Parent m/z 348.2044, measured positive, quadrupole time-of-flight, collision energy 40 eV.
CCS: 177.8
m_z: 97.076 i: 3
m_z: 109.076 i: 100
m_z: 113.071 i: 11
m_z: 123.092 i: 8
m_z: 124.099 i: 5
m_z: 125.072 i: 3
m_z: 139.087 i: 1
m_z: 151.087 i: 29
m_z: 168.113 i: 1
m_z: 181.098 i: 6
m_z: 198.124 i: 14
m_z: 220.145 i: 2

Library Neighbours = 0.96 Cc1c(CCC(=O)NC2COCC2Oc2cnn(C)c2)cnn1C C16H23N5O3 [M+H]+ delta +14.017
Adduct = [M+H]+
Formula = C17H25N5O3
Name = 3-(1,5-dimethyl-1H-pyrazol-4-yl)-N-[(3S,4S)-4-[(1-ethyl-1H-pyrazol-4-yl)oxy]oxolan-3-yl]propanamide
Smiles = CCn1cc(OC2COCC2NC(=O)CCc2cnn(C)c2C)cn1
